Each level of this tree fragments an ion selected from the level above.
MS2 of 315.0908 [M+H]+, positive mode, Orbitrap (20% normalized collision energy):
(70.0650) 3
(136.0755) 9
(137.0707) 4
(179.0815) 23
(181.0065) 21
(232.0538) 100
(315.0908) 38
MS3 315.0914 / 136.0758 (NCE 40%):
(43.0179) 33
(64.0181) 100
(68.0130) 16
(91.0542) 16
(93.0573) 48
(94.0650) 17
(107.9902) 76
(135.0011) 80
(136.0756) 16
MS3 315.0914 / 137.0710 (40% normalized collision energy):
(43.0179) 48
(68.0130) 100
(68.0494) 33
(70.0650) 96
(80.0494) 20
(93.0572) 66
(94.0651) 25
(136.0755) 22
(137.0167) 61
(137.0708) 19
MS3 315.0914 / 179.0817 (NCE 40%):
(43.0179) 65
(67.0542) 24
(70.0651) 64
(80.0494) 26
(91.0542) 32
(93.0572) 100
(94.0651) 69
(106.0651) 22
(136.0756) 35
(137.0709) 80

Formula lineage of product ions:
C15H15N4O2S+, minus C7H5N3OS gives C8H10NO+
C15H15N4O2S+, minus C8H6N2OS gives C7H9N2O+
C15H15N4O2S+, minus C6H4N2S gives C9H11N2O2+
Question: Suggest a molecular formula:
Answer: C15H14N4O2S
Question: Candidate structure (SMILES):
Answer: Cc1cc(C2CCCN2C(=O)c2nc3cccnc3s2)no1
